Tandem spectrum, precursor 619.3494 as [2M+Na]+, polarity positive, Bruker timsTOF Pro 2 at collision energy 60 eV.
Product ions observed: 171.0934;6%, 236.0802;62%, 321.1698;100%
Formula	C17H22N4O
Smiles	O=C(NC(C)c1ccccc1-n1cccn1)N(C)C1CCC1
